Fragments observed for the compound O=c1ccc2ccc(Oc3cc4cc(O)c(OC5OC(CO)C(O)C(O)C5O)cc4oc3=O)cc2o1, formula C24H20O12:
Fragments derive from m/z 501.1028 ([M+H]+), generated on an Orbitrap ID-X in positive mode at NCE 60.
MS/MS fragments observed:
big peaks: 165.0181, 339.0505
mid-size peaks: 69.0330, 85.0280, 150.0308, 163.0387, 177.0176, 178.0260
